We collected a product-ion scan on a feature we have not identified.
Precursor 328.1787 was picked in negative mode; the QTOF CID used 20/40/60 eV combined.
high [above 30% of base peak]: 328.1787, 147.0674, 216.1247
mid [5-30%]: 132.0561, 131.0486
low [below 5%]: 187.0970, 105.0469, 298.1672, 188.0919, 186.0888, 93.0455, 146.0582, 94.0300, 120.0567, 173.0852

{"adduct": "[M-H]-", "neutral_mass": "329.1852", "precursor_ion": "C17H22N5O2-", "fragments": "298.1672 C16H20N5O-; 216.1247 C11H14N5-; 147.0674 C7H7N4-; 132.0561 C7H6N3-; 105.0469 C6H5N2-", "neutral_losses": "CH2O (formaldehyde) to 298.1672", "formula": "C17H23N5O2", "rdbe": "9", "groups": "amide, pyrrolidine, imidazole", "smiles": "Cc1cn2nc(NC3CCN(C(=O)C4CCCOC4)C3)ccc2n1", "name": "N-{2-methylimidazo[1,2-b]pyridazin-6-yl}-1-(oxane-3-carbonyl)pyrrolidin-3-amine"}
